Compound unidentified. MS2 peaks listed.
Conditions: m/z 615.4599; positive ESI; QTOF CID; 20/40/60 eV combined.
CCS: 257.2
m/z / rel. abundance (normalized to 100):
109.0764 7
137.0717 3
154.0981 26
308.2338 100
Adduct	[2M+H]+
Formula	C17H29N3O2
Groups	amide, alcohol, pyrazole
Smiles	Cc1n[nH]c(C)c1CC(=O)NC1(CO)CC(C)CC(C)(C)C1
